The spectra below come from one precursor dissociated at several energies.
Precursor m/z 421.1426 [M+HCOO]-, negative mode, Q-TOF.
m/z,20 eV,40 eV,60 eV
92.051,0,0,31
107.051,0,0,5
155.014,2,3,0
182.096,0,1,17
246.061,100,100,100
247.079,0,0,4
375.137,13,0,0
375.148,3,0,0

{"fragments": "375.137 C19H23N2O4S-; 246.061 C13H12NO2S-; 92.051 C6H6N-", "formula": "C19H24N2O4S", "smiles": "c1cc(C)ccc1S(=O)(=O)N(CCC(=O)NCCCO)c1ccccc1"}
